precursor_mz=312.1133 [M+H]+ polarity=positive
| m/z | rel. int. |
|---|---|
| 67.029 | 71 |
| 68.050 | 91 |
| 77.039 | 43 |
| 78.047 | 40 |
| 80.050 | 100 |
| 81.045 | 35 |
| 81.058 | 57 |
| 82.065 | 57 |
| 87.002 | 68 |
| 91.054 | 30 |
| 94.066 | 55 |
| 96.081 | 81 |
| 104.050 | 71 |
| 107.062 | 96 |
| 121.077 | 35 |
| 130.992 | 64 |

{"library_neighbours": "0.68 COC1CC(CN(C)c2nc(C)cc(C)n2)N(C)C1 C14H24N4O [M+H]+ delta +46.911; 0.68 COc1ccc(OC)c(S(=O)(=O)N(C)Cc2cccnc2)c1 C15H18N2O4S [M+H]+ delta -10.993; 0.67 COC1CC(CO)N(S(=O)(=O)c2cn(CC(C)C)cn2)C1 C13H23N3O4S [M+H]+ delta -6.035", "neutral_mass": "311.1052", "formula": "C12H17N5O3S", "rdbe": "7", "name": "N-(5-cyclopropyl-1,2,4-oxadiazol-3-yl)-1-(2-methylpropyl)-1H-imidazole-4-sulfonamide", "smiles": "CC(C)Cn1cnc(S(=O)(=O)Nc2noc(C3CC3)n2)c1", "instrument": "Bruker timsTOF Pro 2", "collision_energy": "60 eV", "ccs": "174.5"}
